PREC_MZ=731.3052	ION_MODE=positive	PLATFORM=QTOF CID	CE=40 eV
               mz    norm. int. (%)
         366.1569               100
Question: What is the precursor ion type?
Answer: [2M+H]+
Question: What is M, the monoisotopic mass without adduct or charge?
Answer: 365.1488
Question: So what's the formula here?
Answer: C19H19N5O3
Question: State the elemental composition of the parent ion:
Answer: C38H39N10O6+
Question: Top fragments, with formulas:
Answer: 366.1569 C19H20N5O3+
